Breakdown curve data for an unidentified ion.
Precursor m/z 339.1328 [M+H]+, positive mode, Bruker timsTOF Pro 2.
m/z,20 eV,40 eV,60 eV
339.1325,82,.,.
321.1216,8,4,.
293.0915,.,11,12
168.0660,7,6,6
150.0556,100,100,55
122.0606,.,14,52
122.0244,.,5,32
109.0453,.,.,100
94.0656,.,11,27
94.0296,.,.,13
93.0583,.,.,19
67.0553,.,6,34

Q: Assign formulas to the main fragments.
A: 293.0915 C15H12F3N2O+; 150.0556 C8H8NO2+; 122.0244 C6H4NO2+; 94.0656 C6H8N+
Q: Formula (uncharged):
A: C17H17F3N2O2
Q: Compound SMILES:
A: c1(C2CCC2)nc(C(=O)Nc2ccc(CCC(F)(F)F)cc2)co1
